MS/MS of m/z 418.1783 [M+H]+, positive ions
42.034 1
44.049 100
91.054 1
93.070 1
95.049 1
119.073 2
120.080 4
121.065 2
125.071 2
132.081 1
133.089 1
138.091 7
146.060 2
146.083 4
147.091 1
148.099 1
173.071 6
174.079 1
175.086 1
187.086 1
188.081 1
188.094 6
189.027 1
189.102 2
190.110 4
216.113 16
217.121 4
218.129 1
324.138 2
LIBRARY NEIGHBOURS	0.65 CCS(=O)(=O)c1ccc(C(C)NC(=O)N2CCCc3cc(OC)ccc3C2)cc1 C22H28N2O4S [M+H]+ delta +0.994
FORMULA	C21H27N3O4S
SMILES	CCCS(=O)(=O)N1CCc2ccc(NC(=O)NCCOc3ccccc3)cc2C1
INSTRUMENT	Orbitrap ID-X
COLLISION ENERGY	NCE 60%
